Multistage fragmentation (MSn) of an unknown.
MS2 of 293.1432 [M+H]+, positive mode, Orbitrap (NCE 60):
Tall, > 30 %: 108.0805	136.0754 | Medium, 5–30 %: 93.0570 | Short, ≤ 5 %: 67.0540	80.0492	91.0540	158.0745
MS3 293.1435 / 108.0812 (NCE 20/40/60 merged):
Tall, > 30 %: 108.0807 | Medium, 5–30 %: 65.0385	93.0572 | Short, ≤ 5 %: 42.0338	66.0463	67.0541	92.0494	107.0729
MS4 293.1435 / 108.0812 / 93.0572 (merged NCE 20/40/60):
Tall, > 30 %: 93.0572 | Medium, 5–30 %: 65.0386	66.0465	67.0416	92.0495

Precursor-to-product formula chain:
C14H21N4OS+, minus C7H11N3OS gives C7H10N+, minus CH3 gives C6H7N+
Determine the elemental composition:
C14H20N4OS
Identify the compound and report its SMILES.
Cc1cc(C)c(CNc2nc(C(C)(C)C)ns2)c(=O)[nH]1
